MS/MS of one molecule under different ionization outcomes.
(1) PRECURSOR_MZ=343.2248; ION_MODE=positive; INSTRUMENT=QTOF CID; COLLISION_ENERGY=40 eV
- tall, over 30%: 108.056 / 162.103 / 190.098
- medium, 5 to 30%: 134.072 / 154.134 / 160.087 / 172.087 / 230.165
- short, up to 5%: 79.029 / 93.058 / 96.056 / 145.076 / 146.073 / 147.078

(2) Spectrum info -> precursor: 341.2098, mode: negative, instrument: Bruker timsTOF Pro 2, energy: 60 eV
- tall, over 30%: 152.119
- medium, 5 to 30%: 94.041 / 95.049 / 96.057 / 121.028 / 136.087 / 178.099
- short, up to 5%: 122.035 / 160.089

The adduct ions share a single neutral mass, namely 342.2175 from 343.2248 as [M+H]+, 342.2171 from 341.2098 as [M-H]-.
{"formula": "C18H26N6O", "fragments": "from the [M+H]+ precursor, 190.098 C10H12N3O+; 162.103 C9H12N3+; 154.134 C8H16N3+; 134.072 C7H8N3+; 108.056 C5H6N3+", "smiles": "C1CC(C(=O)Nc2cc(CC(C)(C)C)n[nH]2)CCN1c1cnccn1"}
